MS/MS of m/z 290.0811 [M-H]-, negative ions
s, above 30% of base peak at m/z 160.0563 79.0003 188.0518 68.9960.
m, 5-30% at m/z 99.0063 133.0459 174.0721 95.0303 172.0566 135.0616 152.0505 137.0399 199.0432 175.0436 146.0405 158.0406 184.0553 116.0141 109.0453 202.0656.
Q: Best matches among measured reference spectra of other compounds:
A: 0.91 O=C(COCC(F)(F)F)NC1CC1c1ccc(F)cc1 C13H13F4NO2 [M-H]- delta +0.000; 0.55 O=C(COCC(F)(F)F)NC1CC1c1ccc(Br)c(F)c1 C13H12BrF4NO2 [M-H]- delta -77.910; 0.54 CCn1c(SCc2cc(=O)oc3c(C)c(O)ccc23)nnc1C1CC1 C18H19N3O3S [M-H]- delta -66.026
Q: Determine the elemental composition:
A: C13H13F4NO2
Q: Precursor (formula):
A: C13H12F4NO2-
Q: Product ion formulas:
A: 188.0518 C11H7FNO-, 174.0721 C11H9FN-, 160.0563 C10H7FN-, 133.0459 C9H6F-, 99.0063 C2H2F3O-, 95.0303 C6H4F-, 79.0003 C2HF2O-, 68.9960 CF3-
Q: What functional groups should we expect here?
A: amide; benzene ring; trifluoromethyl; aryl fluoride
Q: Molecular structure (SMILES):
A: O=C(COCC(F)(F)F)NC1CC1c1cccc(F)c1
Q: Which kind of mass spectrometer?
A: Bruker timsTOF Pro 2
Q: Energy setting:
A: 40 eV
Q: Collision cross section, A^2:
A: 164.5
